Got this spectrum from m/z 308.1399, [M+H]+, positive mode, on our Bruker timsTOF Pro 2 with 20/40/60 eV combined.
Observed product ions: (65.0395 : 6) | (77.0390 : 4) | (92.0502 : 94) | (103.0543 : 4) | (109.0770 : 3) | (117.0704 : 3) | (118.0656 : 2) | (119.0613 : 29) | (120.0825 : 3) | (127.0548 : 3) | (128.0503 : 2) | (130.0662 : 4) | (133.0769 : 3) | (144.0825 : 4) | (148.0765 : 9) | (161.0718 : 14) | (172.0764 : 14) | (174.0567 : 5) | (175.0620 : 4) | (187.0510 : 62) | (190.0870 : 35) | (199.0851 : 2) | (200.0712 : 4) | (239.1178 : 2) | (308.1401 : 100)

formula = C18H17N3O2
smiles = CCc1ccccc1NC(=O)c1cnc2ccc(C)cn2c1=O
